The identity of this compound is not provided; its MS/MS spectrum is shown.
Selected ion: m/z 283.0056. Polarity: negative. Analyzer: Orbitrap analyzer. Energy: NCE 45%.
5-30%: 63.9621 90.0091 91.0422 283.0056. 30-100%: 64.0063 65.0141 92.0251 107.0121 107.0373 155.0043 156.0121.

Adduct [M-H]- -> M = 283.0056 + 1.0073 = 284.0129 Da
formula_candidates=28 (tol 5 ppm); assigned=C10H9ClN4O2S; error=-2.1 ppm; rdbe=8
What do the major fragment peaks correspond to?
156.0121 C6H6NO2S-, loss of C4H2ClN3
92.0251 C4H2N3-, loss of C6H6ClNO2S
91.0422 C6H5N-, loss of C4H3ClN3O2S
90.0091 C4N3-, loss of C6H8ClNO2S
63.9621 O2S-, loss of C10H8ClN4
Fragment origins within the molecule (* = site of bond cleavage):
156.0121 *S(=O)(=O)c1ccc(N)cc1
92.0251 *Nc1cncc(*)n1
91.0422 *c1ccc(N)cc1
90.0091 *Nc1cncc(*)n1
Annotated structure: Sulfaclozine (C10H9ClN4O2S), Nc1ccc(S(=O)(=O)Nc2cncc(Cl)n2)cc1
Positional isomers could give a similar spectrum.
